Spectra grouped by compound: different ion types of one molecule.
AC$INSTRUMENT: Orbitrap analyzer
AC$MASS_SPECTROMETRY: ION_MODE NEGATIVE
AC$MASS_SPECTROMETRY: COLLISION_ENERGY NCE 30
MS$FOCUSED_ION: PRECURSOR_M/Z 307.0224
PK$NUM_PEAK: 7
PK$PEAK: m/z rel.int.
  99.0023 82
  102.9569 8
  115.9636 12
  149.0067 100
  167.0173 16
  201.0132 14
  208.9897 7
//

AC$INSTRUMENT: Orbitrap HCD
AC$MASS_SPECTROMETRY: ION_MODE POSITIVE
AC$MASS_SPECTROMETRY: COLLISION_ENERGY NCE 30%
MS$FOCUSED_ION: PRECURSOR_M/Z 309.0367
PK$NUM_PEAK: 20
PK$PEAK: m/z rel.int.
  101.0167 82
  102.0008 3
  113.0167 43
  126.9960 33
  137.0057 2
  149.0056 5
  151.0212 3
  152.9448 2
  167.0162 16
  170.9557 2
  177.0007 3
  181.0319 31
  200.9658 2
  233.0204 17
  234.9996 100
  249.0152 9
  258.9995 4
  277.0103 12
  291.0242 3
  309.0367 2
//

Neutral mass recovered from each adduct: 308.0297 from 307.0224 as [M-H]-; 308.0294 from 309.0367 as [M+H]+.
Suggest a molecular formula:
C13H12N2O3S2
Main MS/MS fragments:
from the [M+H]+ precursor, 233.0204 C11H9N2S2+, 181.0319 C9H9O2S+, 126.9960 C4H3N2OS+, 113.0167 C4H5N2S+, 101.0167 C3H5N2S+
Elucidated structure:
c1cccc(C(=O)OC)c1SCC(=O)Nc1nccs1
